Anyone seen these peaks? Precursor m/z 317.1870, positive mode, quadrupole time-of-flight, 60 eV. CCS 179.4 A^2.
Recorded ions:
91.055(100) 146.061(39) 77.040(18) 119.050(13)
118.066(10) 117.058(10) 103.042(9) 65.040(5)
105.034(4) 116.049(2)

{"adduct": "[M+H]+", "neutral_mass": "316.1787", "fragments": "146.061 C9H8NO+, 119.050 C8H7O+, 118.066 C8H8N+, 117.058 C8H7N+, 103.042 C7H5N+, 91.055 C7H7+, 77.040 C6H5+, 65.040 C5H5+", "formula": "C18H24N2O3", "rdbe": "8", "groups": "alcohol, methoxy, tertiary amine, nitrile, benzene ring, morpholine", "smiles": "COc1ccc(CN2CCOCC2C2CCCC2O)cc1C#N"}
